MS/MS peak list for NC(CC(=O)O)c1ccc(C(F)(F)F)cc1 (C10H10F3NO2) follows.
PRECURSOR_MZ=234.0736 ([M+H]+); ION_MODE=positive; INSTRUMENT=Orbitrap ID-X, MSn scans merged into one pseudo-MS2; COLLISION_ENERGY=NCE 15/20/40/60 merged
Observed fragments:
msms = [(234.0733,0.10),(217.0470,0.05),(199.0365,0.04),(175.0365,0.31),(174.0525,0.11),(171.0417,0.02),(151.0355,0.03),(133.0453,0.03),(127.0355,1.00),(95.0491,0.09),(77.0385,0.11),(68.9946,0.02),(51.0229,0.06),(43.0178,0.11)]
